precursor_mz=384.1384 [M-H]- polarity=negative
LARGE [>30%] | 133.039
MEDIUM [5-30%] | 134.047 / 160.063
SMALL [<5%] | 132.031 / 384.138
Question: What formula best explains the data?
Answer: C21H16FN7
Question: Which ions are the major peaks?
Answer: 160.063 C7H6N5-; 134.047 C5H4N5-; 133.039 C5H3N5-; 132.031 C5H2N5-
Question: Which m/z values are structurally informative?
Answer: 134.047 = deprotonated adenine
Question: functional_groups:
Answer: benzene ring; pyridine; imidazole; pyrimidine; aryl fluoride
Question: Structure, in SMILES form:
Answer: CC(Nc1ncnc2nc[nH]c12)c1cc2ccc(F)cc2nc1-c1ccccn1
Question: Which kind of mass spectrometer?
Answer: Orbitrap ID-X
Question: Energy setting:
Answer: NCE 45
